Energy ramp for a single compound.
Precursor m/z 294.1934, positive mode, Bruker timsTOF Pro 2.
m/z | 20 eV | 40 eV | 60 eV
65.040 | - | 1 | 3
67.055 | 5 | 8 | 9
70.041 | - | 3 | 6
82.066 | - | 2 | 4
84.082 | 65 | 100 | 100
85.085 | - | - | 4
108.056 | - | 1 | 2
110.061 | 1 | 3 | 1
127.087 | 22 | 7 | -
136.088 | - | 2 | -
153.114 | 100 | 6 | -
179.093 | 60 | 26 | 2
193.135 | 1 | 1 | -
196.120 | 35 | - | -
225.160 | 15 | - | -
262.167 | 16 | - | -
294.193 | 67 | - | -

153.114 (C7H13N4+) dominates at low energy and 84.082 (C5H10N+) at high energy.
Adduct	[M+H]+
Fragments	262.167 C13H20N5O+; 225.160 C12H21N2O2+; 196.120 C8H14N5O+; 179.093 C8H11N4O+; 153.114 C7H13N4+; 127.087 C6H11N2O+; 84.082 C5H10N+
Formula	C14H23N5O2
Smiles	COCC(NC(=O)N1CCCC(n2cncn2)C1)C1CC1
